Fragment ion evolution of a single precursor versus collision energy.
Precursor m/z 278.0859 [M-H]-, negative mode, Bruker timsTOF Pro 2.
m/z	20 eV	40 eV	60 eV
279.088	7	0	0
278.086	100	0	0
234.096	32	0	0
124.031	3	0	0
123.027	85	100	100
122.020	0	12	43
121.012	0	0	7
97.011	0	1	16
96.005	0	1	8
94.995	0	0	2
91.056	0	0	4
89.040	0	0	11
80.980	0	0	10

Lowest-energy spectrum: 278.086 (C14H16NO3S-) on top. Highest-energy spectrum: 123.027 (C7H7S-) on top.
1. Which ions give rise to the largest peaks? 234.096 C13H16NOS-; 123.027 C7H7S-; 122.020 C7H6S-; 97.011 C5H5S-; 80.980 C4HS-
2. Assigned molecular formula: C14H17NO3S
3. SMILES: CC1(C(=O)O)CCN(C(=O)c2sccc2C2CC2)C1
4. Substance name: 1-(3-cyclopropylthiophene-2-carbonyl)-3-methylpyrrolidine-3-carboxylic acid
